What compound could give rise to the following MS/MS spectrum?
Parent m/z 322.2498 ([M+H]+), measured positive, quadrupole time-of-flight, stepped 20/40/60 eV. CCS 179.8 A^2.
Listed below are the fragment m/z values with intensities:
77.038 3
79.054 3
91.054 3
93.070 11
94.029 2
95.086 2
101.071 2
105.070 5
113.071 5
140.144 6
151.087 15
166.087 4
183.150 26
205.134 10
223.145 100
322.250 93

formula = C18H31N3O2
smiles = CC(CN1CCCCCC1)NC(=O)N1CC2CC3CC2C1C3O
